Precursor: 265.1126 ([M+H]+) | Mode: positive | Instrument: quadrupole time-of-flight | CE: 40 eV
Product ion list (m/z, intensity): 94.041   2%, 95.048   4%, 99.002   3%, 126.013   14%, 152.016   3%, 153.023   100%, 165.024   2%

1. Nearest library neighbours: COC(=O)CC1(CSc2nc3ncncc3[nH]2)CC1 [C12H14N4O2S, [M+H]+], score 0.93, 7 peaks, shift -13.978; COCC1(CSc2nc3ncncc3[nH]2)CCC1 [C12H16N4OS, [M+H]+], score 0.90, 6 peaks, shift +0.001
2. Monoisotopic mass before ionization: 264.1045
3. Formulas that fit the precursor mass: C12H16N4OS (+3.2 ppm), C11H21ClN2OS (-3.7 ppm), C8H16N4O6 (-6.3 ppm), C14H14F2N2O (-7.9 ppm); 21 CHNOPSFCl formulas within 10 ppm
4. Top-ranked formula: C12H16N4OS
5. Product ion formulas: 153.023 C5H5N4S+, 95.048 C6H7O+
6. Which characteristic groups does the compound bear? thioether; imidazole; pyrimidine
7. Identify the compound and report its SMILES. C1C(CSc2nc3ncncc3[nH]2)CC1OCC
